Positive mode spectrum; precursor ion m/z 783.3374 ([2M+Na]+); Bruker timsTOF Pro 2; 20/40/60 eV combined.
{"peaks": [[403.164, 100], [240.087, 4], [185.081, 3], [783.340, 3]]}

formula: C22H24N2O4
groups: amide; lactam; benzene ring
smiles: CC1(C)Cc2cccc(OCC(=O)Nc3ccccc3N3CCCC3=O)c2O1
name: 2-[(2,2-dimethyl-2,3-dihydro-1-benzofuran-7-yl)oxy]-N-[2-(2-oxopyrrolidin-1-yl)phenyl]acetamide
